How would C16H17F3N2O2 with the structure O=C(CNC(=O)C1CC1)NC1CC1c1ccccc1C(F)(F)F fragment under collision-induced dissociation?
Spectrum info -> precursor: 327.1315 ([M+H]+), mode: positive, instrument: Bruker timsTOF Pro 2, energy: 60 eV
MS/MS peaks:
165.0514:100[C10H7F2+] 115.0547:49[C9H7+] 164.0434:44[C10H6F2+] 145.0451:40[C10H6F+] 162.0713:30[C10H9FN+] 133.0454:30 116.0624:27[C9H8+] 69.0335:21[C4H5O+]
CCS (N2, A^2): 176.4
